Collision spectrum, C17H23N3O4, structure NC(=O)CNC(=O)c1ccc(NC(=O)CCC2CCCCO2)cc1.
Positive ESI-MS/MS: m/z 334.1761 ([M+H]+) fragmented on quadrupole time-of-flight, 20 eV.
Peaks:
>30%: m/z 141.091 [C8H13O2+]	260.128 [C15H18NO3+]
5-30%: m/z 81.069 [C6H9+]	97.065 [C6H9O+]	120.044 [C7H6NO+]	123.081 [C8H11O+]	177.066 [C9H9N2O2+]	317.150 [C17H21N2O4+]
<5%: m/z 95.086 [C7H11+]	182.153	194.094 [C9H12N3O2+]	334.173 [C17H24N3O4+]
